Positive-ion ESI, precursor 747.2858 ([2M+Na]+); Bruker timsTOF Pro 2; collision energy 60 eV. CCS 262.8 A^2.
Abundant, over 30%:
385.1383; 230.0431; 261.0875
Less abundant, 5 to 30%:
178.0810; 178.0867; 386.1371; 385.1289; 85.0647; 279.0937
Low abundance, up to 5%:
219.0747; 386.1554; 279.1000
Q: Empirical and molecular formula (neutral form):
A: C18H22N2O6
Q: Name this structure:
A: 3-[2-(4-cyano-2-methoxyphenoxy)-N-(oxan-4-yl)acetamido]propanoic acid
Q: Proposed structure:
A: COc1cc(C#N)ccc1OCC(=O)N(CCC(=O)O)C1CCOCC1
